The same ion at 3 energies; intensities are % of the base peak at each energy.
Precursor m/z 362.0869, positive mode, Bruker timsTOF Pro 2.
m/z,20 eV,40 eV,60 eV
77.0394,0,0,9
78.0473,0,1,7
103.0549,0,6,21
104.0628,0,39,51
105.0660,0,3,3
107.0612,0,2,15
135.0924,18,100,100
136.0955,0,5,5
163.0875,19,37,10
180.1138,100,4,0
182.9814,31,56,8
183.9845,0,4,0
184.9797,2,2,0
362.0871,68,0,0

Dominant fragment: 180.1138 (C9H14N3O+) at low energy, 135.0924 (C8H11N2+) at high energy.
So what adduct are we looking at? [M+H]+
What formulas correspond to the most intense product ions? 182.9814 C8H8Br+, 180.1138 C9H14N3O+, 163.0875 C9H11N2O+, 135.0924 C8H11N2+, 107.0612 C6H7N2+, 104.0628 C8H8+, 103.0549 C8H7+
What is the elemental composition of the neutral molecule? C17H20BrN3O
Give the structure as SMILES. CC(NC(=O)Cc1n[nH]c2c1CCCC2)c1ccccc1Br
